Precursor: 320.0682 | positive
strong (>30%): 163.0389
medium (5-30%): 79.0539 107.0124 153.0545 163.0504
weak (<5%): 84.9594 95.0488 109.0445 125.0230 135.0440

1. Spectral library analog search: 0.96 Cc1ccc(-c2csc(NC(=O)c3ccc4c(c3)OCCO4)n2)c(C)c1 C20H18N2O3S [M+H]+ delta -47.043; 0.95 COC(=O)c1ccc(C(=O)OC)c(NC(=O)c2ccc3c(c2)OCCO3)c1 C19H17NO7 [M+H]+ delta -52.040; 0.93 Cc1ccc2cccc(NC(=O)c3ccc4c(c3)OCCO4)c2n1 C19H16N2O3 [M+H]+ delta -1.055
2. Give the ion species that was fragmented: [M+H]+
3. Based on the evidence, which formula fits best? C16H14ClNO4
4. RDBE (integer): 10
5. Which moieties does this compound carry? amide, methoxy, benzene ring, aryl chloride
6. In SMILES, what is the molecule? COc1ccc(Cl)cc1NC(=O)c1ccc2c(c1)OCCO2
7. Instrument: Orbitrap ID-X
8. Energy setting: NCE 60%
